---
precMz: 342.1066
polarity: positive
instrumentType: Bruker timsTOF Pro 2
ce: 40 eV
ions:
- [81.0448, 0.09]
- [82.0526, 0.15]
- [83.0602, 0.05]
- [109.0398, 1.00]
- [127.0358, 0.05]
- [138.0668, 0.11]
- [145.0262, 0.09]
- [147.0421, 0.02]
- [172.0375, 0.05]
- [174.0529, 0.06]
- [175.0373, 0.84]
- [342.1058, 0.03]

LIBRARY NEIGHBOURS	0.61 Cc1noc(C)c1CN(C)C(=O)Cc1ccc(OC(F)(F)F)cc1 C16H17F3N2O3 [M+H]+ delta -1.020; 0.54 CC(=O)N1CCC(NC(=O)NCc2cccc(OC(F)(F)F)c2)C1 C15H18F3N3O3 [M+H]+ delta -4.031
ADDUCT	[M+H]+
CANDIDATE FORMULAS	C15H14F3N3O3 (+1.8 ppm), C17H15N3O5 (-5.4 ppm), C8H11F4N9O2 (+6.3 ppm), C10H15N9O3S (-7.4 ppm), C11H10F3N9O (+9.6 ppm); 79 CHNOPSFCl formulas within 10 ppm
FORMULA	C15H14F3N3O3
FRAGMENTS	175.0373 C8H6F3O+, 109.0398 C5H5N2O+, 82.0526 C4H6N2+
SMILES	COC(=O)C(c1cc(F)c(F)c(F)c1)N(C)C(=O)c1ccnn1C
